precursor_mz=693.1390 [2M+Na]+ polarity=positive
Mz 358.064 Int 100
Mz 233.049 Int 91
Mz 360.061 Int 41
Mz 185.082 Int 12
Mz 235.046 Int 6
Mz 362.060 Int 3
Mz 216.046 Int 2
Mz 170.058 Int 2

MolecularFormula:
C17H18ClNO2S
What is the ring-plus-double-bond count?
9
Which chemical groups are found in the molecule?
amide; benzene ring; aryl chloride
In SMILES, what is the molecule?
Cc1cccc(C)c1NC(=O)CS(=O)Cc1cccc(Cl)c1
MS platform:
Bruker timsTOF Pro 2
CE:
stepped 20/40/60 eV
CCS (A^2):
255.0
